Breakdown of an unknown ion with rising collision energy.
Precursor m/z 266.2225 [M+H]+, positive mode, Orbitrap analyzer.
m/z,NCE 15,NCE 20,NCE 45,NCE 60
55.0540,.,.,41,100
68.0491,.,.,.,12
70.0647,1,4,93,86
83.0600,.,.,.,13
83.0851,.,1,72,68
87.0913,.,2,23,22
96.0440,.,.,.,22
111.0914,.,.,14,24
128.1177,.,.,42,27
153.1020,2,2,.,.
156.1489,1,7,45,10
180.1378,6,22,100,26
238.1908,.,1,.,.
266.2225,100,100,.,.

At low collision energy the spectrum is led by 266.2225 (C15H28N3O+); at high energy, 55.0540 (C4H7+) takes over.
FRAGMENTS	180.1378 C11H18NO+; 156.1489 C8H18N3+; 128.1177 C6H14N3+; 111.0914 C6H11N2+; 96.0440 C5H6NO+; 87.0913 C4H11N2+; 83.0851 C6H11+; 83.0600 C4H7N2+
FORMULA	C15H27N3O
SMILES	O=C(CC1CCCC1)N1CCC(N2CCNCC2)C1
